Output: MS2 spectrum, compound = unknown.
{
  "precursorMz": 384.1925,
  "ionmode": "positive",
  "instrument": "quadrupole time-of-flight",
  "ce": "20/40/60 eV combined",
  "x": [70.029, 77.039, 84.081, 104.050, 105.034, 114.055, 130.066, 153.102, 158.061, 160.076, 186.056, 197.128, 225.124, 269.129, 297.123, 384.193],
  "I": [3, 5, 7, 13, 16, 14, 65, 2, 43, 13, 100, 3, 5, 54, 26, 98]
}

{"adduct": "[M+H]+", "neutral_mass": "383.1845", "fragments": "297.123 C17H17N2O3+; 269.129 C16H17N2O2+; 186.056 C11H8NO2+; 158.061 C10H8NO+; 130.066 C9H8N+", "neutral_losses": "C4H9NO (morpholine) to 297.123", "formula": "C21H25N3O4", "rdbe": "11", "smiles": "Cc1nc(-c2ccccc2)oc1C(=O)N1CCCCC1C(=O)N1CCOCC1"}
